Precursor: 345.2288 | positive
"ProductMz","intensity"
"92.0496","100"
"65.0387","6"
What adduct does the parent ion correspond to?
[M+H]+
Which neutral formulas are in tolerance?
C19H28N4O2 (+0.9 ppm), C12H28N10S (-1.1 ppm), C16H32ClF3N2 (+2.6 ppm), C9H29FN10OS (-4.4 ppm); 23 CHNOPSFCl formulas within 10 ppm
From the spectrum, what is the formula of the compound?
C19H28N4O2
Which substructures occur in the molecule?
alcohol; tertiary amine; pyridine; pyrazole
Assigned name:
2-({[(2R,3S)-2-(1-ethyl-1H-pyrazol-4-yl)oxan-3-yl]methyl}[(pyridin-3-yl)methyl]amino)ethan-1-ol
Which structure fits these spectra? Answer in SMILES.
CCn1cc(C2OCCCC2CN(CCO)Cc2cccnc2)cn1
Instrument:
Bruker timsTOF Pro 2
CE:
60 eV
Collision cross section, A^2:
177.9
